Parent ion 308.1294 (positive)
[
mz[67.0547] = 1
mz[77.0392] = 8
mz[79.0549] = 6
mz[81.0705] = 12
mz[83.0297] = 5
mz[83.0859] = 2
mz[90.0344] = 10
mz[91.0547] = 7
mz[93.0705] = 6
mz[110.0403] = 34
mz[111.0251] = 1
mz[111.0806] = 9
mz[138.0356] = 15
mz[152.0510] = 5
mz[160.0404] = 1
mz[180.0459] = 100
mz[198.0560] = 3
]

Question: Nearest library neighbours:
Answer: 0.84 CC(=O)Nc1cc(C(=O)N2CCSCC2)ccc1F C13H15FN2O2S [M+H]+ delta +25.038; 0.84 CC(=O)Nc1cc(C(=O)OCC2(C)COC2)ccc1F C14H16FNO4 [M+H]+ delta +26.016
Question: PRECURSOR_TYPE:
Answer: [M+H]+
Question: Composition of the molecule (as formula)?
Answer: C16H18FNO4
Question: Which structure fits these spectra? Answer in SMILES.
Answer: CC(=O)Nc1cc(C(=O)OC2(C3CCOC3)CC2)ccc1F
Question: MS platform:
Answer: Bruker timsTOF Pro 2
Question: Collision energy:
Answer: 20/40/60 eV combined
Question: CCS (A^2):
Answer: 173.4
